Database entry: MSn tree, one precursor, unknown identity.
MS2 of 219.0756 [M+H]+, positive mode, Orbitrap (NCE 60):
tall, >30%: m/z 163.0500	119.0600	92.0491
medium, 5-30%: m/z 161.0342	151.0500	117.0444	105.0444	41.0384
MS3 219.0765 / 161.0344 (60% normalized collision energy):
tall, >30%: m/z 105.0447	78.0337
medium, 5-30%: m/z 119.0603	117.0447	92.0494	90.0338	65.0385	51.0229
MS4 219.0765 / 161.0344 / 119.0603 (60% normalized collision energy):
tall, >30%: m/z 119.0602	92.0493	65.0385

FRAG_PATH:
C11H11N2O3+, minus C3H6O gives C8H5N2O2+
formula	C11H10N2O3
smiles	O=C(O)c1ccc2[nH]c(=O)n(C3CC3)c2c1
